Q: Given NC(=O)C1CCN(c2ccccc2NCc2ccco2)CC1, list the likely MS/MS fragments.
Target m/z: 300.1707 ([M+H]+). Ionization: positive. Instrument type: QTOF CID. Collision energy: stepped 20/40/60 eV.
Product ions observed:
+++ above 30% of base peak: 300.171 [C17H22N3O2+]; 219.137; 133.076 [C8H9N2+]; 119.061 [C7H7N2+]; 81.034 [C5H5O+]
++ 5-30%: 283.144 [C17H19N2O2+]; 218.129 [C12H16N3O+]; 204.114 [C11H14N3O+]; 173.108 [C11H13N2+]; 147.092 [C9H11N2+]; 132.069 [C8H8N2+]; 108.069 [C6H8N2+]; 86.061 [C4H8NO+]
+ below 5%: 201.106; 200.119 [C12H14N3+]; 175.123 [C11H15N2+]; 145.077 [C9H9N2+]; 130.065 [C9H8N+]; 107.061 [C6H7N2+]; 92.050 [C6H6N+]
CCS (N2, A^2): 166.1
